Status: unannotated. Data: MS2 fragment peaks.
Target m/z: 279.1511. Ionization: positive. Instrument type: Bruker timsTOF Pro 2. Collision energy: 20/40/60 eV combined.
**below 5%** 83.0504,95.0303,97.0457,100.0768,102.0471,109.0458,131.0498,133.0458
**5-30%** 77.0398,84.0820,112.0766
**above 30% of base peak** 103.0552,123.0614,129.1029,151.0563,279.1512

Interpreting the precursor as [M+H]+ gives M = 279.1511 - 1.0073, i.e. 278.1438 Da.
Accurate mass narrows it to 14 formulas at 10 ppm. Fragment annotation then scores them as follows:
C15H19FN2O2 +2.8 ppm, 100%
C10H20ClFN6 +5.8 ppm, 51%
C18H18N2O +6.9 ppm, 84%
C8H16F2N8O +8.3 ppm, 81%
In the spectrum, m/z 123.0614 is attributed to C8H8F+ from C15H19FN2O2, which C18H18N2O cannot reproduce.
The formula C15H19FN2O2 best accounts for the observed fragments, at +2.8 ppm and RDBE 7.
Interpreting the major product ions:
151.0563 C9H8FO+, loss of C6H12N2O
129.1029 C6H13N2O+, loss of C9H7FO
123.0614 C8H8F+, loss of C7H12N2O2
112.0766 C6H10NO+, loss of C9H10FNO
84.0820 C5H10N+, loss of C10H10FNO2
83.0504 C5H7O+, loss of C10H13FN2O
Bond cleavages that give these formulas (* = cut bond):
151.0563 *C1CCOc2c(F)cccc21
129.1029 *NC(=O)C1CNCC1C
112.0766 *C(=O)C1CNCC1C
84.0820 *C1CNCC1C
All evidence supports C15H19FN2O2 with the connectivity CC1CNCC1C(=O)NC1CCOc2c(F)cccc21.
Configuration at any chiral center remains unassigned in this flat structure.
